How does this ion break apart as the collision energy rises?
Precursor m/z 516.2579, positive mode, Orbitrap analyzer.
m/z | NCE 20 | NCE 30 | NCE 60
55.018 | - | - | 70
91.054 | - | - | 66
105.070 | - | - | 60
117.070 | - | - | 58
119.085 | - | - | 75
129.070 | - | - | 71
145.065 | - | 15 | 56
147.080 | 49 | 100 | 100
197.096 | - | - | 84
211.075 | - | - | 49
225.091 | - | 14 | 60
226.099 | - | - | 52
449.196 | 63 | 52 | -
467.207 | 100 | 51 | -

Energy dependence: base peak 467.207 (C27H31O7+) at low CE -> 147.080 (C10H11O+) at high CE.
Adduct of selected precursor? [M+NH4]+
Which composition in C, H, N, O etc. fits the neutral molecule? C28H34O8
Chemotaxonomic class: Triterpenoids
Enter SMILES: COC(=O)CC1C2(C)C3=C(C)C(c4ccoc4)CC3OC2C(O)C2C(C)(C(=O)OC)C=CC(=O)C21C
Proper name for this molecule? Deacetylnimbin
Which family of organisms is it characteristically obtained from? Meliaceae
